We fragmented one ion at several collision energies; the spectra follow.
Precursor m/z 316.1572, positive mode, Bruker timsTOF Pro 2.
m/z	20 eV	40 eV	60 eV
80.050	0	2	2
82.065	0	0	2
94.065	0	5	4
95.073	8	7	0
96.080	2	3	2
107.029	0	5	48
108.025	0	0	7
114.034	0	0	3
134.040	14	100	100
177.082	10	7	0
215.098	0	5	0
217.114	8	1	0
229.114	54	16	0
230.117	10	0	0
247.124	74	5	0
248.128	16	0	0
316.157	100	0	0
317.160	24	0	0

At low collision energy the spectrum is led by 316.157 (C16H19FN5O+); at high energy, 134.040 (C8H5FN+) takes over.
{"adduct": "[M+H]+", "fragments": "247.124 C14H16FN2O+, 229.114 C14H14FN2+, 177.082 C10H10FN2+, 134.040 C8H5FN+, 107.029 C7H4F+", "formula": "C16H18FN5O", "name": "2-fluoro-4-({3-hydroxy-3-[(1H-1,2,3-triazol-1-yl)methyl]piperidin-1-yl}methyl)benzonitrile", "smiles": "N#Cc1ccc(CN2CCCC(O)(Cn3ccnn3)C2)cc1F"}
